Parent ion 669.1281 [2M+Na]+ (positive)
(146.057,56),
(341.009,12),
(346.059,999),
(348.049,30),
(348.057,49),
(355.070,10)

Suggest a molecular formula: C12H13N5O4S. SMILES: Cc1c([N+](=O)[O-])cccc1S(=O)(=O)N1CCCn2ncnc21. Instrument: Bruker timsTOF Pro 2. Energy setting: 40 eV. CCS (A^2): 240.3.
